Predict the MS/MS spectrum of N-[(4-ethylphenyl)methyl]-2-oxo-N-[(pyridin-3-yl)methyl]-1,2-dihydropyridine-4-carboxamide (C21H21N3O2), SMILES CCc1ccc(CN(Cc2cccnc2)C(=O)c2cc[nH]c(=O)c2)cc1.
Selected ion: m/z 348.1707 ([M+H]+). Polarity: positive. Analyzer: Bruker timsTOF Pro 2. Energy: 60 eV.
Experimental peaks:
77.038	0.17
78.033	0.06
79.054	0.08
80.049	0.12
91.054	1.00
92.049	0.16
93.059	0.43
94.065	0.61
95.036	0.10
103.054	0.18
104.062	0.28
107.060	0.44
115.054	0.10
117.070	0.32
119.086	0.67
135.056	0.09
Ion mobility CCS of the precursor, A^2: 188.8
